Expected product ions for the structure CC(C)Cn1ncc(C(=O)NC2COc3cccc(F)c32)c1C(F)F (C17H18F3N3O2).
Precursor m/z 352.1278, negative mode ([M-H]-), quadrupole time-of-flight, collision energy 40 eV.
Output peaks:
HIGH (30-100%): 106.067 [C7H8N-] 111.025 [C6H4FO-] 125.041 [C7H6FO-] 135.025 [C8H4FO-] 138.011 [C5HFN3O-] 162.037 [C9H5FNO-] 173.090 [C8H11F2N2-] 248.047 249.054
MID (5-30%): 121.075 [C7H9N2-] 132.046 [C8H6NO-] 133.076 [C8H9N2-] 136.021 [C7H3FNO-] 152.051 [C8H7FNO-] 198.086 200.041 [C8H6F2N2O2-] 248.079 285.104 [C16H14FN2O2-] 292.109 [C17H14N3O2-] 332.122 [C17H16F2N3O2-]
CCS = 182.4
